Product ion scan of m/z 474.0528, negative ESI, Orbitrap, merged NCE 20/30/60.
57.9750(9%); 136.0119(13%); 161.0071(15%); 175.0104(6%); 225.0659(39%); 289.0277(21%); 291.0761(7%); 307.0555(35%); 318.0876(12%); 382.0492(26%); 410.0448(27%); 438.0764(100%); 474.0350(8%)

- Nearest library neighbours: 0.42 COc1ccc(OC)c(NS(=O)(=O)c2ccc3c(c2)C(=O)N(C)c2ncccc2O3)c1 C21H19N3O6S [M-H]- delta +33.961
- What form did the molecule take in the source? [M+Cl]-
- Monoisotopic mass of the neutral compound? 439.0838
- Elemental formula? C21H17N3O6S
- Fragmentation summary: 438.0764 C21H16N3O6S-, 307.0555 C17H11N2O2S-, 225.0659 C13H9N2O2-
- Predicted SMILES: CN1C(=O)c2cc(S(=O)(=O)Nc3ccc4c(c3)OCCO4)ccc2Oc2cccnc21
